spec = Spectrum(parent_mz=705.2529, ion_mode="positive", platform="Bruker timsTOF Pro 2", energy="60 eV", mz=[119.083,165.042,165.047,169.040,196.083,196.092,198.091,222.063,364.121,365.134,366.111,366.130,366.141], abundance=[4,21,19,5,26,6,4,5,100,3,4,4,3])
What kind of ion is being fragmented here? [2M+Na]+. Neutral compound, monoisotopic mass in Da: 341.1310. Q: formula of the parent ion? C34H38N10NaO2S2+. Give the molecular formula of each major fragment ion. 364.121 C17H19N5NaOS+, 222.063 C11H9N3NaO+, 165.047 C6H10N2NaS+, 165.042 C9H6N2Na+. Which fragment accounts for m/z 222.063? C11H9N3NaO+. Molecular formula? C17H19N5OS. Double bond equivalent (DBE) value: 11. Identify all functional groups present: urea, benzene ring, pyrazole, thiazole. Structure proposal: Cc1nc(C(C)NC(=O)NCc2ccccc2-n2cccn2)cs1.
